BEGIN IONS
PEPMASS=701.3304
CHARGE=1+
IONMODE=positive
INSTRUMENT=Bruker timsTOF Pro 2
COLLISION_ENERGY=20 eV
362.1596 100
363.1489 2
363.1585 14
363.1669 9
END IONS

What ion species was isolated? [2M+Na]+
State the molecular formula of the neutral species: C18H21N5O2
Assign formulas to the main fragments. 362.1596 C18H21N5NaO2+
